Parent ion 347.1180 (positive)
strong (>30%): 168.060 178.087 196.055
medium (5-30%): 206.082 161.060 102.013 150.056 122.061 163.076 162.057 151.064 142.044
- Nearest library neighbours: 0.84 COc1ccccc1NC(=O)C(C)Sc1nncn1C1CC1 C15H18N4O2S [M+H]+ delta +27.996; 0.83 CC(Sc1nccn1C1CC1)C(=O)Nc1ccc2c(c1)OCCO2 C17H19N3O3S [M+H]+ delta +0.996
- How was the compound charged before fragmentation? [M+H]+
- Suggest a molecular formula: C16H18N4O3S
- formula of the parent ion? C16H19N4O3S+
- 2D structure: CC(Sc1nncn1C1CC1)C(=O)Nc1ccc2c(c1)OCCO2
- MS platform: Bruker timsTOF Pro 2
- Energy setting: 40 eV
- Collision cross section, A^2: 182.6
